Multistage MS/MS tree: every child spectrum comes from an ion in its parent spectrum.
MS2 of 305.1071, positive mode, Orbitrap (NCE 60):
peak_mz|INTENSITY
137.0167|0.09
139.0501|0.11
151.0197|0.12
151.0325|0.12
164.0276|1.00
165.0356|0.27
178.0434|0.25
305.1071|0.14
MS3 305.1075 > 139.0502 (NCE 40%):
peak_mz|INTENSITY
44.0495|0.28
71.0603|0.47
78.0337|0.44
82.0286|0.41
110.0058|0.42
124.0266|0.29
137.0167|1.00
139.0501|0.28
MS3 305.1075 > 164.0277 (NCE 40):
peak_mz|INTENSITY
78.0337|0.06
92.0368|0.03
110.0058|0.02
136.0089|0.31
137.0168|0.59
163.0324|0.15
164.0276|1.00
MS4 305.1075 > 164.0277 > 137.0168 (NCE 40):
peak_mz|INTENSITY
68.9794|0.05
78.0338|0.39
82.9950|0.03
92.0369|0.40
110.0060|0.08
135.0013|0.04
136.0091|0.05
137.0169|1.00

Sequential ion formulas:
C14H17N4O2S+ -(C8H10N2S)-> C6H7N2O2+
C14H17N4O2S+ -(C7H11NO2)-> C7H6N3S+ -(CHN)-> C6H5N2S+
1. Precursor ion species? [M+H]+
2. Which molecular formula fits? C14H16N4O2S
3. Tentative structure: O=C(NC1CC1)C1CN(c2nc3cnccc3s2)CCO1
